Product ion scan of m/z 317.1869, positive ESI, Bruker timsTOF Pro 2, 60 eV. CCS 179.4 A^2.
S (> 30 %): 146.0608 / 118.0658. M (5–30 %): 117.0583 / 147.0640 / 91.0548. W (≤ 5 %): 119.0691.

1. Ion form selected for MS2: [M+H]+
2. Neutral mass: 316.1787
3. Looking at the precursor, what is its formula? C18H25N2O3+
4. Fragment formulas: 146.0608 C9H8NO+; 118.0658 C8H8N+; 117.0583 C8H7N+; 91.0548 C7H7+
5. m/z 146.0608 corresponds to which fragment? C9H8NO+
6. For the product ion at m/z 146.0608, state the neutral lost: C9H17NO2
7. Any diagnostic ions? 91.0548 = benzyl/tropylium
8. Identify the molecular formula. C18H24N2O3
9. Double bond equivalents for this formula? 8
10. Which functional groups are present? amide; alcohol; benzene ring; pyrrolidine
11. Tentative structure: CCC1(CO)CCCN1C(=O)c1ccc2c(c1)CCN2C(C)=O
